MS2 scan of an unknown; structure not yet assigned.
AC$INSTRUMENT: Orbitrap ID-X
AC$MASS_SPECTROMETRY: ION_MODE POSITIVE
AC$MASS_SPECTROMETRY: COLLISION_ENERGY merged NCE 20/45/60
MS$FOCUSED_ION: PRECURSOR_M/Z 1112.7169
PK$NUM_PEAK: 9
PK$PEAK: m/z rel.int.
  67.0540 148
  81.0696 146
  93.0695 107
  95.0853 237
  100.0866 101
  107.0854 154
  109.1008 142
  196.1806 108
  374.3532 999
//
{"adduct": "[M+H-H2O]+", "formula": "C58H103N3O18", "class": "Phenylpropanoids and polyketides / Macrolides and analogues", "smiles": "C(CC=C(C)CC(C)C1OC(=O)C(C)C(O)C=CC(C)C(O)CC(O)C(C)C(O)CCC(C)C(O)CC2(O)OC(CC(OC(=O)CC(=O)O)CC(O)CC(O)C(C)C(O)C(C)=CCCC1C)CC(O)C2O)CCCNC(N)=NC", "name": "Guanidylfungin A", "reported_from": "Streptomyces hygroscopicus"}
